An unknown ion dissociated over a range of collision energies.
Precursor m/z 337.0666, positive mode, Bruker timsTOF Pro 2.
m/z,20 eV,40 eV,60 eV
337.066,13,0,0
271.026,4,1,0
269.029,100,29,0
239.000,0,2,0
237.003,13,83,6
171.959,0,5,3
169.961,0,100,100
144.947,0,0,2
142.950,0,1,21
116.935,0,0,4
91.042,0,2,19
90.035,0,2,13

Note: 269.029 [C11H14BrN2O+] is the top peak at low CE, replaced by 169.961 [C6H5BrN+] once the energy is high.
- Precursor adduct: [M+H]+
- Based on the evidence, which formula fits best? C14H17BrN4O
- Annotation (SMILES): COC1CC(c2ncc[nH]2)N(Cc2cncc(Br)c2)C1
